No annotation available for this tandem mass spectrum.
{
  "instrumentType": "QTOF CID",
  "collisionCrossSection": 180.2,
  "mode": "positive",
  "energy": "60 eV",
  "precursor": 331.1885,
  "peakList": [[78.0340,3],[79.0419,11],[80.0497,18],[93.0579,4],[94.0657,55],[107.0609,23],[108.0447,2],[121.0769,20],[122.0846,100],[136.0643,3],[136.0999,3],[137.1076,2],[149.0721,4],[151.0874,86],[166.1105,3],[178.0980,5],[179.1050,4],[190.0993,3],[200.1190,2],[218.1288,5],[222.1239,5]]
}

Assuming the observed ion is [M+H]+, M is 331.1885 - 1.0073 = 330.1812 Da.
Mass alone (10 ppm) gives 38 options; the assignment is C16H22N6O2, error +2.4 ppm, RDBE 9.
Product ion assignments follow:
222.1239 C11H16N3O2+, loss of C5H7N3
218.1288 C12H16N3O+, loss of C4H7N3O
178.0980 C9H12N3O+, loss of C7H11N3O
151.0874 C8H11N2O+, loss of C8H12N4O
122.0846 C7H10N2+, loss of C9H13N4O2
121.0769 C7H9N2+, loss of C9H14N4O2
107.0609 C6H7N2+, loss of C10H16N4O2
80.0497 C5H6N+, loss of C11H17N5O2
79.0419 C5H5N+, loss of C11H18N5O2
Substructures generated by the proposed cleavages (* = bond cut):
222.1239 *C(CN(*)C(=O)c1ccnc(N(C)C)c1)OC
218.1288 *C1CN(C(=O)c2ccnc(N(C)C)c2)CC1*
151.0874 *C(=O)c1ccnc(N(C)C)c1
122.0846 *c1ccnc(N(C)C)c1
We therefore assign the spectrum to COC1CN(C(=O)c2ccnc(N(C)C)c2)CC1c1cn(C)nn1, a compound of formula C16H22N6O2.
